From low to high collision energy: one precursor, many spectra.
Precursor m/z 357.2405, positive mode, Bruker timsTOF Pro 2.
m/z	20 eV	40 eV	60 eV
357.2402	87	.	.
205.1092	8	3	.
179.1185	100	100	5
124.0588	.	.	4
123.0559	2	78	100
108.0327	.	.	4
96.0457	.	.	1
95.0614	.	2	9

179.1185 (C10H15N2O+) dominates at low energy and 123.0559 (C6H7N2O+) at high energy.
{"adduct": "[M+H]+", "formula": "C19H28N6O", "smiles": "c1(C(=O)N2CCCC(c3ccnc(N)n3)C2)cnn(CC(C)C)c1CC"}
